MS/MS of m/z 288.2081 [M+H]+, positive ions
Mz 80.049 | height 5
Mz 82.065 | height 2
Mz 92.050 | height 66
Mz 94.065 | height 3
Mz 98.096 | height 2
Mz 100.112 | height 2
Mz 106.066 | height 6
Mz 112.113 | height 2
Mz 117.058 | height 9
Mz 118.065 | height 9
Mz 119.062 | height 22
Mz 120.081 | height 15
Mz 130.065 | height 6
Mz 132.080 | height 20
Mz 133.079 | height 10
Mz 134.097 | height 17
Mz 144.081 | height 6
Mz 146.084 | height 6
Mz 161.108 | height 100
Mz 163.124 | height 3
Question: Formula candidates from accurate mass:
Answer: C16H30ClNO (-2.7 ppm), C17H25N3O (+3.7 ppm), C7H23F2N9O (+5.1 ppm), C14H29N3OS (-8.0 ppm); 8 CHNOPSFCl formulas within 10 ppm
Question: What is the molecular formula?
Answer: C17H25N3O
Question: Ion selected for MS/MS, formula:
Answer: C17H26N3O+
Question: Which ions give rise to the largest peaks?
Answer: 161.108 C10H13N2+; 132.080 C9H10N+; 130.065 C9H8N+; 120.081 C8H10N+; 119.062 C7H7N2+; 118.065 C8H8N+; 117.058 C8H7N+; 92.050 C6H6N+
Question: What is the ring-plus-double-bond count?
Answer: 7
Question: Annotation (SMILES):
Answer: CC1CCCN(C(=O)CN(Cc2ccccn2)C2CC2)C1
Question: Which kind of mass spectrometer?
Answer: Bruker timsTOF Pro 2
Question: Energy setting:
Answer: 40 eV
Question: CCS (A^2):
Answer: 170.3
